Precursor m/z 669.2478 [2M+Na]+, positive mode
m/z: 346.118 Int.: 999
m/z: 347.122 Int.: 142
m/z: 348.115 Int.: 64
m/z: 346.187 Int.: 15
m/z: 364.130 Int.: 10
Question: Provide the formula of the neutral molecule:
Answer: C17H22ClNO3
Question: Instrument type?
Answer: Bruker timsTOF Pro 2
Question: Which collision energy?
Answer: 20 eV
Question: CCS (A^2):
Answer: 257.9
